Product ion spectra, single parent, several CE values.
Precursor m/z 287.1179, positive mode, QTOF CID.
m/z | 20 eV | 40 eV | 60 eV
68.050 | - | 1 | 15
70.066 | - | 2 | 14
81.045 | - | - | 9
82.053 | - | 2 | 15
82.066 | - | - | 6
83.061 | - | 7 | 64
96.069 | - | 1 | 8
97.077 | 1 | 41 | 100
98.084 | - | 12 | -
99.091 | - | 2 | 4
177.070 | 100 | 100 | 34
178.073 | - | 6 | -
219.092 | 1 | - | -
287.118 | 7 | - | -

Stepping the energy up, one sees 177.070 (C6H13N2O2S+) lose its lead to 97.077 (C5H9N2+).
What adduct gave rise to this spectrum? [M+H]+. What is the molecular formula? C11H18N4O3S. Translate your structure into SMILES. CS(=O)(=O)N1CCN(Cc2noc(C3CC3)n2)CC1.
